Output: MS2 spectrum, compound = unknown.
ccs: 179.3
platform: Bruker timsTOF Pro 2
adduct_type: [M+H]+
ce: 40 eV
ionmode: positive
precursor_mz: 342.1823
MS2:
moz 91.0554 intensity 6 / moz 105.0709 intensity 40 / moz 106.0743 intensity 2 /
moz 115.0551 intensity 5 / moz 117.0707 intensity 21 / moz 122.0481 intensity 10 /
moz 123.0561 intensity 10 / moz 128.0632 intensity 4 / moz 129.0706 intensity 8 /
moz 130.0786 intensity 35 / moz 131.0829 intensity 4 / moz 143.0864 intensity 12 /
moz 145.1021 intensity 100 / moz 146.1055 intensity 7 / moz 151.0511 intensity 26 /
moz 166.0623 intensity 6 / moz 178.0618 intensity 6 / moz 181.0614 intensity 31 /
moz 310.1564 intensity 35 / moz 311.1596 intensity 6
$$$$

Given [M+H]+, one obtains M = 342.1823 - 1.0073 = 341.1750 Da.
My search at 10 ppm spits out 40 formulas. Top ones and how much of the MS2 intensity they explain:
C19H23N3O3 +3.2 ppm, 97%
C13H24N7O2P +6.2 ppm, 98%
C12H20FN9O2 +7.7 ppm, 97%
Parsimony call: C19H23N3O3 (+3.2 ppm, RDBE 10) beats C13H24N7O2P, which covers the fragments equally but needs more heteroatom kinds.
Explained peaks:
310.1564 C18H20N3O2+, loss of methanol (CH4O)
181.0614 C8H9N2O3+, loss of C11H15N
151.0511 C7H7N2O2+, loss of C12H17NO
145.1021 C11H13+, loss of C8H11N3O3
130.0786 C10H10+, loss of C9H14N3O3
117.0707 C9H9+, loss of C10H15N3O3
105.0709 C8H9+, loss of C11H15N3O3
Explained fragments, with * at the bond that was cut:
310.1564 *CCn1nc(C(=O)N2CCCC2c2cccc(C)c2)ccc1=O
181.0614 *C(=O)c1ccc(=O)n(CCOC)n1
151.0511 *c1ccc(=O)n(CCOC)n1
145.1021 *CCCC(*)c1cccc(C)c1
Conclusion: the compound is c1cc(=O)n(CCOC)nc1C(=O)N1CCCC1c1cccc(C)c1, formula C19H23N3O3.
